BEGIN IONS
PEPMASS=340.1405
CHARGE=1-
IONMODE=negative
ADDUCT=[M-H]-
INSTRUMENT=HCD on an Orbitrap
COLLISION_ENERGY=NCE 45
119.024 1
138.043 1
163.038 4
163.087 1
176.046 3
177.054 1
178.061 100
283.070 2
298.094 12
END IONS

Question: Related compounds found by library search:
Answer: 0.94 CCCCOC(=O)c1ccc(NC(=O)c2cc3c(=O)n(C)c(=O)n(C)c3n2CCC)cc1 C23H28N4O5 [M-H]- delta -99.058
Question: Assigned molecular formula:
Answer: C17H19N5O3
Question: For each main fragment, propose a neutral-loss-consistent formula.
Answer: 298.094 C14H12N5O3-, 178.061 C8H8N3O2-
Question: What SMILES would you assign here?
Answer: n1(CCC)c(C(=O)Nc2cccnc2)cc2c(=O)n(C)c(=O)n(C)c21
